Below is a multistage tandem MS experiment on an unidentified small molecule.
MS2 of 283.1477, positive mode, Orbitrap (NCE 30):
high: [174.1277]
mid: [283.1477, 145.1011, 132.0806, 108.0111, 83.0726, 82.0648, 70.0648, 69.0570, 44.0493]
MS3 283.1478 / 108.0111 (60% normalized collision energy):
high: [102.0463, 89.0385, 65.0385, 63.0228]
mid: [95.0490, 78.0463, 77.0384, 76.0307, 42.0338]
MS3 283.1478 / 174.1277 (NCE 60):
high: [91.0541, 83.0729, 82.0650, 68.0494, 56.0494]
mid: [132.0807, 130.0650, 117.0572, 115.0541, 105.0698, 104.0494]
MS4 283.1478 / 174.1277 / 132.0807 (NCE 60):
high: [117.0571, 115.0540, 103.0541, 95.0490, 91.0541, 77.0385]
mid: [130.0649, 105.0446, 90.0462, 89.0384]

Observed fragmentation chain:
C14H23N2O2S+, minus C12H17N gives C2H6NO2S+
C14H23N2O2S+, minus C2H7NO2S gives C12H16N+, minus C3H6 gives C9H10N+
Question: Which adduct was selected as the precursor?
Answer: [M+H]+
Question: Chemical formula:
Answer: C14H22N2O2S
Question: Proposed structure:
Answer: N(C)(C)S(=O)(=O)N1CCC(Cc2ccccc2)CC1
Question: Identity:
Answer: 4-benzyl-N,N-dimethylpiperidine-1-sulfonamide
